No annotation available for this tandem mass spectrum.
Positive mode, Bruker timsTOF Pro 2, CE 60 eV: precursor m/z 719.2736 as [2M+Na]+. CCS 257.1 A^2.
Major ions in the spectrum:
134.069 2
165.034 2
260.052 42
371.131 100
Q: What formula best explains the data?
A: C17H21FN4OS
Q: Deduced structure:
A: CC(C)n1cnnc1SCC(=O)N(Cc1ccccc1F)C1CC1
